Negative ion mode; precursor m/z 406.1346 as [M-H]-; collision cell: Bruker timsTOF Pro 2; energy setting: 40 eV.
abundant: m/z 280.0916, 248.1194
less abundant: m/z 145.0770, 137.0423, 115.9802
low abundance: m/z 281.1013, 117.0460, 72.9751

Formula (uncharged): C21H21N5O2S. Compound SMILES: Cc1ccc(-n2c(SCC(=O)N3CCNC3=O)nnc2-c2ccccc2)cc1C.
